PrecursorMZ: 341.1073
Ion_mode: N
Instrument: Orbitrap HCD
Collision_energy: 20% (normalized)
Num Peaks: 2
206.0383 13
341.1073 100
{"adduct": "[M-H]-", "formula": "C17H18N4O2S", "smiles": "CC(=O)Nc1ccc2nc(NC(=O)CCCn3cccc3)sc2c1"}
